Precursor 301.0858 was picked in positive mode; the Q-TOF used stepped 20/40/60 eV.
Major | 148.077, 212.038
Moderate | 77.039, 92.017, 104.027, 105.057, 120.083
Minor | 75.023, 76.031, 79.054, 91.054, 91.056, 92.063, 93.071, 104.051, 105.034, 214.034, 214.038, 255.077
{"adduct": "[M+H]+", "fragments": "212.038 C9H10NO3S+, 148.077 C9H10NO+, 104.027 C7H4O+, 92.017 C2H6NOS+, 77.039 C6H5+", "formula": "C12H16N2O5S", "rdbe": "6", "smiles": "OC(=O)C(C)NC(=O)c1ccc(S(=O)(=O)N(C)C)cc1"}
